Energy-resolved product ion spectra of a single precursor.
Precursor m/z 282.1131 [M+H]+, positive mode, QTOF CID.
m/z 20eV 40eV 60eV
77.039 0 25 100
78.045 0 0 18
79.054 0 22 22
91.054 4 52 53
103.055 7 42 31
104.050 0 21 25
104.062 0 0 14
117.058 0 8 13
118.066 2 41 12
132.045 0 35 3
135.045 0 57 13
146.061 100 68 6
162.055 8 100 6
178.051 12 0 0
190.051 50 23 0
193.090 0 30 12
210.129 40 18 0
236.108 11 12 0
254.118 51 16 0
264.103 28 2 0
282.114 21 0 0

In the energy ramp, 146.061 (C9H8NO+) starts as the base peak and 77.039 (C6H5+) ends as it.
Which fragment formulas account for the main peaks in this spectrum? 264.103 C17H14NO2+, 254.118 C16H16NO2+, 236.108 C16H14NO+, 210.129 C15H16N+, 193.090 C14H11N+, 190.051 C10H8NO3+, 178.051 C9H8NO3+, 162.055 C9H8NO2+
Chemical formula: C17H15NO3
What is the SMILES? Cc1ccc(NC(=O)C2Cc3ccccc32)cc1C(=O)O
